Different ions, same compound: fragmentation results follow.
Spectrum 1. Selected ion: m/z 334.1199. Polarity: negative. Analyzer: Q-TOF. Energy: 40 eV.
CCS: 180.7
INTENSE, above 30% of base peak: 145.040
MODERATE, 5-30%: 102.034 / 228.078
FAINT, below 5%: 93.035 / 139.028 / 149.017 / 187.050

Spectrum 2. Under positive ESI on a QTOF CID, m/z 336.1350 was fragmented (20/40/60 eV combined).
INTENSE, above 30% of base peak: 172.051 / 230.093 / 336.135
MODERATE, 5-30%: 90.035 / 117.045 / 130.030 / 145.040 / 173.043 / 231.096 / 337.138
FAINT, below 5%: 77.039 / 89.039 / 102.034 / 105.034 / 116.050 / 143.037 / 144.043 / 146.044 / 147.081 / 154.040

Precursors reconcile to 335.1272 from 334.1199 as [M-H]-; 335.1277 from 336.1350 as [M+H]+.
FORMULA	C19H17N3O3
FRAGMENTS	from the [M-H]- precursor, 228.078 C12H10N3O2-; 145.040 C8H5N2O-; 102.034 C7H4N-
SMILES	CC1COc2ccccc2CN1C(=O)c1n[nH]c(=O)c2ccccc12
NAME	4-(3-methyl-2,3,4,5-tetrahydro-1,4-benzoxazepine-4-carbonyl)-1,2-dihydrophthalazin-1-one
